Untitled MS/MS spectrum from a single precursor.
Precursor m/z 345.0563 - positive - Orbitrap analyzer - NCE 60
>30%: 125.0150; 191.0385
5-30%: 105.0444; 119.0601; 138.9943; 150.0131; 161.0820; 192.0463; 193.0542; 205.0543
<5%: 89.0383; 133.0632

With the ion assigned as [M+H]+, the free molecule has mass 345.0563 - 1.0073 = 344.0490.
62 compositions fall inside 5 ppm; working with C16H13ClN4OS (-2.4 ppm; RDBE 12).
Annotated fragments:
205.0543 C9H9N4S+, loss of C7H5ClO
193.0542 C8H9N4S+, loss of C8H5ClO
192.0463 C8H8N4S+, loss of C8H6ClO
191.0385 C8H7N4S+, loss of C8H7ClO
161.0820 C8H9N4+, loss of C8H5ClOS
138.9943 C7H4ClO+, loss of C9H10N4S
125.0150 C7H6Cl+, loss of C9H8N4OS; chlorobenzyl
89.0383 C7H5+, loss of C9H9ClN4OS
Taken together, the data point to 1-(4-chlorophenyl)-2-{[4-methyl-5-(3-pyridinyl)-4H-1,2,4-triazol-3-yl]sulfanyl}ethanone (C16H13ClN4OS; Cn1c(SCC(=O)c2ccc(Cl)cc2)nnc1-c1cccnc1).
